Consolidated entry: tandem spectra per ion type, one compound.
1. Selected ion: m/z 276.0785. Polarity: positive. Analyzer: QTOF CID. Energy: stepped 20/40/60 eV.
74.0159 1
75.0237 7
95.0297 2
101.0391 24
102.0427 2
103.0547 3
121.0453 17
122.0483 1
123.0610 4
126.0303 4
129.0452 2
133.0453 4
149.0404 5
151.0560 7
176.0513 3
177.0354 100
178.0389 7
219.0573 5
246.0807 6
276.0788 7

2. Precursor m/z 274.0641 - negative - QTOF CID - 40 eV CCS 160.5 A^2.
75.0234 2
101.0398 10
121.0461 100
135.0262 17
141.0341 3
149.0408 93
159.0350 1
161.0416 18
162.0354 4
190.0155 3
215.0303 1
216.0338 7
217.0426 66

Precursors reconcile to 275.0712 from 276.0785 as [M+H]+; 275.0714 from 274.0641 as [M-H]-.
Formula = C13H10FN3O3
Fragments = from the [M+H]+ precursor, 177.0354 C10H6FO2+; 151.0560 C9H8FO+; 149.0404 C9H6FO+; 121.0453 C8H6F+; 101.0391 C8H5+
Smiles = Cc1nonc1NC(=O)c1oc2ccc(F)cc2c1C
